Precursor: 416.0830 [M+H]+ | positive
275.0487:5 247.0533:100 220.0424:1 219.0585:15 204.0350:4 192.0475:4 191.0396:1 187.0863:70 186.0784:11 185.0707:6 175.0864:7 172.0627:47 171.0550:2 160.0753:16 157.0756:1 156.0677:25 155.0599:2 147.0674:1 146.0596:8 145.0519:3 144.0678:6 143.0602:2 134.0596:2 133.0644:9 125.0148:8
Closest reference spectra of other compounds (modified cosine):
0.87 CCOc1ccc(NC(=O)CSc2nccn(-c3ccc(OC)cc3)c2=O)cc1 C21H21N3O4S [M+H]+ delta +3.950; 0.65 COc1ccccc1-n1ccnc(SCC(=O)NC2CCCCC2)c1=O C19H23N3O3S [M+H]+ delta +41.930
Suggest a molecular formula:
C20H18ClN3O3S
Fragment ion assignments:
247.0533 C12H11N2O2S+, 219.0585 C11H11N2OS+, 146.0596 C9H8NO+, 133.0644 C9H9O+, 125.0148 C7H6Cl+
Annotation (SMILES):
O(C)c1ccc(-n2ccnc(SCC(=O)NCc3ccccc3Cl)c2=O)cc1
Instrument:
Orbitrap ID-X
Collision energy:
NCE 60%
